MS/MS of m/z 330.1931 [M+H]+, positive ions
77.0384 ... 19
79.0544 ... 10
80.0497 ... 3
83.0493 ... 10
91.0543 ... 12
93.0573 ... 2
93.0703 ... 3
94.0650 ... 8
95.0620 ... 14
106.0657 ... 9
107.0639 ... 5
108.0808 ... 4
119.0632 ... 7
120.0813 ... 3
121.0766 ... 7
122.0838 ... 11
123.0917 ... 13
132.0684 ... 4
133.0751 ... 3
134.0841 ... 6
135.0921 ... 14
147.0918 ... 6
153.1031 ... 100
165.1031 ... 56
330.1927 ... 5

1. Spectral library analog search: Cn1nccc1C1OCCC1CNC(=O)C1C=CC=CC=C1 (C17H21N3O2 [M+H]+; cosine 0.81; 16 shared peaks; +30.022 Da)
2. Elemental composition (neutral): C17H23N5O2
3. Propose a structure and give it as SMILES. C#CCCC1(CCC(=O)NCC2CCOC2c2ccnn2C)N=N1
4. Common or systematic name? 3-[3-(but-3-yn-1-yl)-3H-diazirin-3-yl]-N-{[(2R,3S)-2-(1-methyl-1H-pyrazol-5-yl)oxolan-3-yl]methyl}propanamide
5. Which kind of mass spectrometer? Bruker timsTOF Pro 2
6. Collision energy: stepped 20/40/60 eV
7. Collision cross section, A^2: 169.2
